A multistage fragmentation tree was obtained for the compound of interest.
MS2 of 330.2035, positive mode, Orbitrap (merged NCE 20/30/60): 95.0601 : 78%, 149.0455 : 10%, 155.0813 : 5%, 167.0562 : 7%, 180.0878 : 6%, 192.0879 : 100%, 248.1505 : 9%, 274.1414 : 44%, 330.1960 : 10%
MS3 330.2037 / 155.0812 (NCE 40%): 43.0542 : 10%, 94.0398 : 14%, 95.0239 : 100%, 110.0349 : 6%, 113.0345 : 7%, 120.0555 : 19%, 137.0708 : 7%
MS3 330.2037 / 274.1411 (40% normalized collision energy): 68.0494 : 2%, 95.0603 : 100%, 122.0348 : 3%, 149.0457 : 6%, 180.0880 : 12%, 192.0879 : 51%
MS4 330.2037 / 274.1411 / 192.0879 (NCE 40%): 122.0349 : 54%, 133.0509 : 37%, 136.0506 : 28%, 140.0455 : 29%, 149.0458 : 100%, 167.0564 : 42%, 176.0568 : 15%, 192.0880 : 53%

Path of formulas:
C16H24N7O+, minus C4H8 gives C12H16N7O+, minus C4H6N2 gives C8H10N5O+
Adduct: [M+H]+
Formula: C16H23N7O
Smiles: COc1nc(N(C)Cc2cnn(C)c2)nc2c1cnn2C(C)(C)C
